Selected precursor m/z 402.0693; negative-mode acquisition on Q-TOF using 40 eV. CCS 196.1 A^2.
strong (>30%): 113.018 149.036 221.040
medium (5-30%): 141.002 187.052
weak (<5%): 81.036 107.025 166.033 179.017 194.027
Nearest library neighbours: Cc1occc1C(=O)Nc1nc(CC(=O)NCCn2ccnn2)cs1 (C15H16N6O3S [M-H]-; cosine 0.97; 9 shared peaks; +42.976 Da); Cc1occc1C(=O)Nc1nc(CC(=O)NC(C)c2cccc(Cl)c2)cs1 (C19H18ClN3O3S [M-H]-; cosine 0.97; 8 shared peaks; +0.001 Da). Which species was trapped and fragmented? [M-H]-. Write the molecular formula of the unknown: C19H18ClN3O3S. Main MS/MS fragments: 113.018 C4H5N2S-; 81.036 C5H5O-. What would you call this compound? N-[4-({[1-(4-chlorophenyl)ethyl]carbamoyl}methyl)-1,3-thiazol-2-yl]-2-methylfuran-3-carboxamide. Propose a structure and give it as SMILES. Cc1occc1C(=O)Nc1nc(CC(=O)NC(C)c2ccc(Cl)cc2)cs1.
